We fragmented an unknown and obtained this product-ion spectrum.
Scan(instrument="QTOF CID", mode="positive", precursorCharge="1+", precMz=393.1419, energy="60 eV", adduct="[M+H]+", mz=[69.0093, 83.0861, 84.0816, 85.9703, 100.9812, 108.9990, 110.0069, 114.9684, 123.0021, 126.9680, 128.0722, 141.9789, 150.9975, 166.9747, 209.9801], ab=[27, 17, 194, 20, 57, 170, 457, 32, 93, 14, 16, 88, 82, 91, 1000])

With [M+H]+ as the ion type, we get M = 393.1419 - 1.0073 = 392.1346.
Candidate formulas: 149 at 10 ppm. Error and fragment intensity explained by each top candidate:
C13H27F2N2O5PS 0.0 ppm, 68%
C18H24N4O2S2 +1.4 ppm, 100%
C11H22ClN10O2P -1.8 ppm, 90%
C14H20F3N6O2P +2.2 ppm, 91%
The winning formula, C18H24N4O2S2, shows a +1.4 ppm deviation and RDBE 9.
Explained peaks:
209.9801 C7H4N3OS2+, loss of C11H21NO
166.9747 C6H3N2S2+, loss of C12H22N2O2
84.0816 C5H10N+, loss of C13H15N3O2S2; tetrahydropyridinium (piperidine type)
The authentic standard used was 4-(cyclopentylmethoxy)-N-[5-(thiophen-3-yl)-1,3,4-thiadiazol-2-yl]piperidine-1-carboxamide, C18H24N4O2S2, SMILES C1CCCC1COC1CCN(C(=O)Nc2nnc(-c3ccsc3)s2)CC1.
